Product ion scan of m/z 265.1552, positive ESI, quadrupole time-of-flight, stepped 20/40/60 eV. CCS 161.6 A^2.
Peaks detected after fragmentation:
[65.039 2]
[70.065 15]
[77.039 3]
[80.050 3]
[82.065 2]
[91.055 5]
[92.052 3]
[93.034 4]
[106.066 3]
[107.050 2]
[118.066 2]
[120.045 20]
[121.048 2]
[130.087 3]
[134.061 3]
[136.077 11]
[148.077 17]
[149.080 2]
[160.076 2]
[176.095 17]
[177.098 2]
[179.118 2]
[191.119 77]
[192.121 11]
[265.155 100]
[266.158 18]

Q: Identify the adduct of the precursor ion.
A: [M+H]+
Q: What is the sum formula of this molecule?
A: C14H20N2O3
Q: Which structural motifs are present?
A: ester; phenol; methoxy; tertiary amine; aniline nitrogen; benzene ring; piperazine
Q: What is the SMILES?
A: O=C(CCN1CCN(c2ccccc2O)CC1)OC
Q: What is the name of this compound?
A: methyl 3-[4-(2-hydroxyphenyl)piperazin-1-yl]propanoate
